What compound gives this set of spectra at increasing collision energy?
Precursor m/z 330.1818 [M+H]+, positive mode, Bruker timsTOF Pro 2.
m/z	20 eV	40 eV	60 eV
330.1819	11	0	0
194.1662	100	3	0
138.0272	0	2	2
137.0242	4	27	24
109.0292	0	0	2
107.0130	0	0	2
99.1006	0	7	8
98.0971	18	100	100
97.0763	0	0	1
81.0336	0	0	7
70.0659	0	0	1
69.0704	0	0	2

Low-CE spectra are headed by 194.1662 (C11H20N3+); high-CE spectra are headed by 98.0971 (C6H12N+).
formula	C18H23N3O3
smiles	Cc1cc(C)n(CC2CCN(C(=O)c3c(O)cccc3O)CC2)n1
